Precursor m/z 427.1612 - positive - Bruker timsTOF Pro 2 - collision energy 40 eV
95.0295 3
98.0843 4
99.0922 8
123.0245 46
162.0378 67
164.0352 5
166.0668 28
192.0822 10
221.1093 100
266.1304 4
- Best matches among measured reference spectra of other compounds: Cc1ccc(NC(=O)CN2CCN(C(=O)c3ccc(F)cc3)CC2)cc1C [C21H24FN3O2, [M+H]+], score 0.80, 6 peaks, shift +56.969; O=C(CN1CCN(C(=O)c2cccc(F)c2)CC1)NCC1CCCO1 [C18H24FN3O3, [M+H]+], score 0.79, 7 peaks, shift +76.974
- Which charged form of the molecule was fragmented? [M+H]+
- what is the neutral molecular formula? C22H23FN4O2S
- The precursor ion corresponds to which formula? C22H24FN4O2S+
- Structural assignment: c1(C(=O)N2CCN(CC(=O)NCCc3nc4ccccc4s3)CC2)cccc(F)c1
